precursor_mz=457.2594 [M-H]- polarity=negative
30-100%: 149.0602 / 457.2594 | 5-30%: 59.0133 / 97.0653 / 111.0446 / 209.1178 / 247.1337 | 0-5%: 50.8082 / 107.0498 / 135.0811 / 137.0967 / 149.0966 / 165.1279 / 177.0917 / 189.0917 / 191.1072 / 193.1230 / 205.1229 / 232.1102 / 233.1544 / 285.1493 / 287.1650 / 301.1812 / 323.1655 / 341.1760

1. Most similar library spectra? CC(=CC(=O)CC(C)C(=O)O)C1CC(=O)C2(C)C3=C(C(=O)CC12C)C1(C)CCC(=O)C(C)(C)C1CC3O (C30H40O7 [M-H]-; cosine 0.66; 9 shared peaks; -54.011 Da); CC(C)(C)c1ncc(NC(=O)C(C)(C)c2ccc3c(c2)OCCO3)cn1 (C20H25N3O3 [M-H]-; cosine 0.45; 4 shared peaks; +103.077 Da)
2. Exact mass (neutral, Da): 458.2668
3. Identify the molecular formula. C27H38O6
4. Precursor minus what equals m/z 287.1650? C9H14O3
5. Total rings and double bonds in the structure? 9
6. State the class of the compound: Lipids and lipid-like molecules / Prenol lipids
7. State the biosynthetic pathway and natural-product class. Terpenoids; Triterpenoids
8. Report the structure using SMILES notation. CC(CCC(=O)O)C1CC(=O)C2(C)C3=C(C(=O)CC12C)C1(C)CCC(=O)C(C)(C)C1CC3O
9. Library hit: lucidenic acid A
10. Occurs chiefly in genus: Ganoderma
11. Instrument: Orbitrap ID-X
12. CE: NCE 20/60 merged
